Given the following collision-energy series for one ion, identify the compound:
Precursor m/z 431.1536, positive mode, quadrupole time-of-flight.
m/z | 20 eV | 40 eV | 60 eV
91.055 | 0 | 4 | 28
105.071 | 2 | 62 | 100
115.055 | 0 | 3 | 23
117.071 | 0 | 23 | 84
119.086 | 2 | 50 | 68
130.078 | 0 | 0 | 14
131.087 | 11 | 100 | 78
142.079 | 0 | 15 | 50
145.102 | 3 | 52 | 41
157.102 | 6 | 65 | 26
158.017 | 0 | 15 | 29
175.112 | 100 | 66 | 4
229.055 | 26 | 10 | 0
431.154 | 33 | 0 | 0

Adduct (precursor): [M+H]+
Interpreted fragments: 229.055 C10H11ClFN2O+; 158.017 C7H6ClFN+; 130.078 C10H10+
Chemical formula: C23H24ClFN2O3
Structure, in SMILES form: Cc1ccccc1C1(C(=O)NC2CCN(c3ccc(Cl)c(F)c3)C2=O)CCOCC1
